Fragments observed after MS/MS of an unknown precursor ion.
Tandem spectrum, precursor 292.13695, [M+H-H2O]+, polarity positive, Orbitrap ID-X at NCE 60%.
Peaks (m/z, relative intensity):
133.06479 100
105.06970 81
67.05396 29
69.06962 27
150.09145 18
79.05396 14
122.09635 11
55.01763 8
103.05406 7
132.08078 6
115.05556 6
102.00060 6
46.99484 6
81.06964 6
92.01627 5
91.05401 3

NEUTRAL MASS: 309.1399
PRECURSOR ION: C16H22NO2S+
FRAGMENTS: 150.09145 C9H12NO+, 133.06479 C9H9O+, 122.09635 C8H12N+, 105.06970 C8H9+, 79.05396 C6H7+, 69.06962 C5H9+, 67.05396 C5H7+, 55.01763 C3H3O+
FORMULA: C16H23NO3S
RDBE: 6
GROUPS: amide; alcohol; thioether; furan
SMILES: O=C(CSC1CCCC1)NCC1(O)CCCc2occc21
